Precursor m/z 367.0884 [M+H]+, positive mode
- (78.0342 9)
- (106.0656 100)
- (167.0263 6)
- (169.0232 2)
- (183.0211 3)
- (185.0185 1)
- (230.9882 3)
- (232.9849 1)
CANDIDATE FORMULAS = C10H10F4N8O3 (-0.2 ppm), C10H18F4N4O2S2 (+1.1 ppm), C14H22O7S2 (+1.2 ppm), C17H19ClN2O3S (+1.7 ppm), C11H19F4N2O3PS (+5.8 ppm); 154 CHNOPSFCl formulas within 10 ppm
FORMULA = C17H19ClN2O3S
SMILES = CC1Cc2cc(S(=O)(=O)N(C)C(C)c3ccccn3)cc(Cl)c2O1
NAME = 7-chloro-N,2-dimethyl-N-[1-(pyridin-2-yl)ethyl]-2,3-dihydro-1-benzofuran-5-sulfonamide
INSTRUMENT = Bruker timsTOF Pro 2
COLLISION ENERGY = 40 eV
CCS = 186.3
